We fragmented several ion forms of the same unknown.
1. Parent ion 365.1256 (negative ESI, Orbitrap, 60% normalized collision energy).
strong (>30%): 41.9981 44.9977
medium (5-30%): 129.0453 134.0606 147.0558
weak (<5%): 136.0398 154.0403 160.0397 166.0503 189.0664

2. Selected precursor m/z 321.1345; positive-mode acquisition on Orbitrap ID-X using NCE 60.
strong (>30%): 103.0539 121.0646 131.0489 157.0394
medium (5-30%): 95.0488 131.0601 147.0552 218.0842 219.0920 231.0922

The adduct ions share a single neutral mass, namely 320.1274 from 365.1256 as [M+HCOO]-; 320.1272 from 321.1345 as [M+H]+.
1. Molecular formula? C18H16N4O2
2. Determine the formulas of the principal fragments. from the [M+HCOO]- precursor, 134.0606 C8H8NO-; 129.0453 C8H5N2-; 41.9981 CNO-
3. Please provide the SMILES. NC(=O)c1cccc(CCNC(=O)c2ccc3nccnc3c2)c1
